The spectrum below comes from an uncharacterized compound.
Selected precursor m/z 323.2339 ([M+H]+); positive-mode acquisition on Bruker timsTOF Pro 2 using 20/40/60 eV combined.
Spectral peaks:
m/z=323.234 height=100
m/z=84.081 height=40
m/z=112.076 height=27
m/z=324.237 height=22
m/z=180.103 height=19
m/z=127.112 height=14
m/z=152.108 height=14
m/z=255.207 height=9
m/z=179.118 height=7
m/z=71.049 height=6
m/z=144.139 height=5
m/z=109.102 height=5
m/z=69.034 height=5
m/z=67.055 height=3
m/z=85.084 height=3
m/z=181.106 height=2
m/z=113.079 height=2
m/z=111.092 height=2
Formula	C18H30N2O3
Smiles	CC(CCC1CCCO1)NC(=O)C1CCCN(C(=O)C2CC2)C1
